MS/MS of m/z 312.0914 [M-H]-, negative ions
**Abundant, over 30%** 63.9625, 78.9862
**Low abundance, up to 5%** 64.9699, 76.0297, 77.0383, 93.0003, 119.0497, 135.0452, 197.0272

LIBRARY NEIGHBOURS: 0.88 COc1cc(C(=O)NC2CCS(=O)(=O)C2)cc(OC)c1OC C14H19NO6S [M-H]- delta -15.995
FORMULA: C14H19NO5S
FRAGMENTS: 78.9862 CH3O2S-, 63.9625 O2S-
GROUPS: carboxylic acid, amide, sulfone, benzene ring
SMILES: CC(C)N(CCS(C)(=O)=O)C(=O)c1ccc(C(=O)O)cc1
INSTRUMENT: Bruker timsTOF Pro 2
COLLISION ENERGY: 60 eV
CCS: 178.7
